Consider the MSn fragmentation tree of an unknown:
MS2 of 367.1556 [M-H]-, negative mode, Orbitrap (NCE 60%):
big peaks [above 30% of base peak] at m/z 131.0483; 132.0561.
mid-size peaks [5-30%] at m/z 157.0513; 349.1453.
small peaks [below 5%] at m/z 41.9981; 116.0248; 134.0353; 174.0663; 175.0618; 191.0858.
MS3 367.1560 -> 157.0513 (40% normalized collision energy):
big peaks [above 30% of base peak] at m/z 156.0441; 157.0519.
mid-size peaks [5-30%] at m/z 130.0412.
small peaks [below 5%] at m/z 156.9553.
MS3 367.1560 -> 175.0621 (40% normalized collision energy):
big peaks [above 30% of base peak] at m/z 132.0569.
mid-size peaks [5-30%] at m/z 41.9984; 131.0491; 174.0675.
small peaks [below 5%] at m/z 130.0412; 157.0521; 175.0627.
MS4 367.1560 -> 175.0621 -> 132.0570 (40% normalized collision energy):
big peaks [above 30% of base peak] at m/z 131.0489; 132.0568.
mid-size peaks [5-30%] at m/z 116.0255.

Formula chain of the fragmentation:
C23H19N4O- -(C15H14O)-> C8H5N4-
C23H19N4O- -(C15H12)-> C8H7N4O- -(CHNO)-> C7H6N3-
Formula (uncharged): C23H20N4O. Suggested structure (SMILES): n1ccc(C(=O)N2CCc3ccccc3C2c2ccccc2)c2[nH]c(C)nc12.
